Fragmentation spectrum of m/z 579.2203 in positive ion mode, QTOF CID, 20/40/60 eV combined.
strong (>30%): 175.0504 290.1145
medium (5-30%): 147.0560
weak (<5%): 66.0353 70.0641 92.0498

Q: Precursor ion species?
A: [2M+H]+
Q: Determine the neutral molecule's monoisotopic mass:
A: 289.1063
Q: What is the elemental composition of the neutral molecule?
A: C14H15N3O4
Q: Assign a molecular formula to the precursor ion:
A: C28H31N6O8+
Q: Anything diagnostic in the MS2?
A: 70.0641 = pyrrolinium (proline/pyrrolidine immonium)
Q: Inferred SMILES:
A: Cn1c(=O)[nH]c2ccc(C(=O)N3CCCC3C(=O)O)cc21
